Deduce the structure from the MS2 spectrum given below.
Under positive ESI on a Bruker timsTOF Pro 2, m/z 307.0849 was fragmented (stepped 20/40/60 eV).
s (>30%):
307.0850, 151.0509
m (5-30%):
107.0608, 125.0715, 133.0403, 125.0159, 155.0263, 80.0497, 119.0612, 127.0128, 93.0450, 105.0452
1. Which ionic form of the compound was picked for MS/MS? [M+H]+
2. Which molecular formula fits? C15H15ClN2O3
3. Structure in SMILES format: COc1cccc(Cl)c1CC(=O)Nc1c[nH]c(=O)c(C)c1
